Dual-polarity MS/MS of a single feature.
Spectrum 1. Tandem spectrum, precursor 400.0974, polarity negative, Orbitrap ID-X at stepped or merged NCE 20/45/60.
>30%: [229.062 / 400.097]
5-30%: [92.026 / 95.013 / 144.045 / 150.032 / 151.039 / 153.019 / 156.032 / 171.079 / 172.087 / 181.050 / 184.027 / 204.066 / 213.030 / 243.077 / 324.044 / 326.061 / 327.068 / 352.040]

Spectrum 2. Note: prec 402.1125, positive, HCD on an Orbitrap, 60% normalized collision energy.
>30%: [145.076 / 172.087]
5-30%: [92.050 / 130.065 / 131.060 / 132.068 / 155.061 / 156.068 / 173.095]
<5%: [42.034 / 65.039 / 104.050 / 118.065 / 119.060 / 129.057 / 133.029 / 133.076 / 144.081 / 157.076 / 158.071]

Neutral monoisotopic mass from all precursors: 401.1047 from 400.0974 as [M-H]-; 401.1052 from 402.1125 as [M+H]+.
Q: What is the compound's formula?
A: C19H19N3O5S
Q: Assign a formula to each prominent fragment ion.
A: from the [M+H]+ precursor, 172.087 C10H10N3+; 155.061 C10H7N2+; 145.076 C9H9N2+
Q: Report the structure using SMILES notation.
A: COC(=O)c1ccc(S(=O)(=O)Nc2cc(C)nn2-c2ccccc2)cc1OC
